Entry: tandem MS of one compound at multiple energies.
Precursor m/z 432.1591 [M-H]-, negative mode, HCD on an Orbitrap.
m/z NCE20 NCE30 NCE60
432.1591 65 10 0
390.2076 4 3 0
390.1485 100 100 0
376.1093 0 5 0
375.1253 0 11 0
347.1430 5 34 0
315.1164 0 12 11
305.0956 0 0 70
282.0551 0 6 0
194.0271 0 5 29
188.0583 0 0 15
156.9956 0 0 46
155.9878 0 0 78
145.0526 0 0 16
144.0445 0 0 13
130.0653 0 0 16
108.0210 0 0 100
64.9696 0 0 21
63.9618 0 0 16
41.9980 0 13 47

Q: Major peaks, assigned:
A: 390.1485 C19H24N3O4S-; 347.1430 C18H23N2O3S-; 315.1164 C17H19N2O2S-; 305.0956 C15H17N2O3S-; 64.9696 HO2S-; 63.9618 O2S-; 41.9980 CNO-
Q: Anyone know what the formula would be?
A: C21H27N3O5S
Q: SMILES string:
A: COc1ccc(-c2c(C)noc2NC(C)=O)cc1S(=O)(=O)NCCC1=CCCCC1
Q: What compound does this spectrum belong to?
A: N-[4-(3-{[2-(CYCLOHEX-1-EN-1-YL)ETHYL]SULFAMOYL}-4-METHOXYPHENYL)-3-METHYL-1,2-OXAZOL-5-YL]ACETAMIDE
